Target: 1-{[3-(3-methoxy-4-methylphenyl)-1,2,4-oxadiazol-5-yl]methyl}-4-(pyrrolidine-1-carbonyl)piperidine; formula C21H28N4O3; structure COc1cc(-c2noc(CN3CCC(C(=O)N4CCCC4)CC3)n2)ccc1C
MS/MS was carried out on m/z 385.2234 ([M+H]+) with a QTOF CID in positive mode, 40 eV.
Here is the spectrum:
dominant, >30%: 96.082, 195.150
intermediate, 5-30%: 126.092, 166.123
minor, <5%: 84.082, 124.076, 152.108
Collision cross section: 205.7
